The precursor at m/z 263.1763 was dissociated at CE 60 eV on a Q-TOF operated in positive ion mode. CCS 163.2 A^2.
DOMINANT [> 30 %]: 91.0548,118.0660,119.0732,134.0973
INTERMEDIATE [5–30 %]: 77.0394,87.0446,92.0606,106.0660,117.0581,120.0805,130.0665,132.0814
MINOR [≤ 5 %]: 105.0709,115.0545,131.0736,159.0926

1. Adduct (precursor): [M+H]+
2. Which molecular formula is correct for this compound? C15H22N2O2
3. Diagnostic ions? 77.0394 = phenyl
4. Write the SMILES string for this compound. Cc1ccccc1N1CCN(CCCC(=O)O)CC1
